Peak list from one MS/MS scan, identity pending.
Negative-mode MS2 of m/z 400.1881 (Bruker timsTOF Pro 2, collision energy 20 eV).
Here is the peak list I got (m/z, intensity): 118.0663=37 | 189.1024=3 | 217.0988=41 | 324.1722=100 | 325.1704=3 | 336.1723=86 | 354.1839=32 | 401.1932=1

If [M+HCOO]- is correct, the neutral compound is 400.1881 - 44.9982 = 355.1899 Da.
Formula: C20H25N3O3, +0.9 ppm, RDBE 10 (one of 43 candidates at 10 ppm).
Here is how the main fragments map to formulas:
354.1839 C20H24N3O3-, loss of formic acid from the adduct (CH2O2)
336.1723 C20H22N3O2-, loss of CH4O3
324.1722 C19H22N3O2-, loss of C2H4O3
217.0988 C12H13N2O2-, loss of C9H13NO3
118.0663 C8H8N-, loss of C13H18N2O5
Fragmentation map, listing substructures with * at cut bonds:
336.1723 *CC(NC(=O)NCc1ccc(OC2CCCC2)nc1)c1ccccc1
324.1722 *C(NC(=O)NCc1ccc(OC2CCCC2)nc1)c1ccccc1
217.0988 *C(=O)NCc1ccc(OC2CCCC2)nc1
118.0663 *CC(N*)c1ccccc1
Pretty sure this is c1(CNC(=O)NC(CO)c2ccccc2)ccc(OC2CCCC2)nc1 - formula checks out as C20H25N3O3.
